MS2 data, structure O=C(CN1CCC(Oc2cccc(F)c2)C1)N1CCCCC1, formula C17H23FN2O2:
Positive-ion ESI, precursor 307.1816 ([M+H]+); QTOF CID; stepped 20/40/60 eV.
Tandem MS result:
82.066 7 C5H8N+
83.074 8 C5H9N+
109.046 3 C7H6F+
137.040 2 C8H6FO+
194.098 100 C11H13FNO+
307.182 49 C17H24FN2O2+
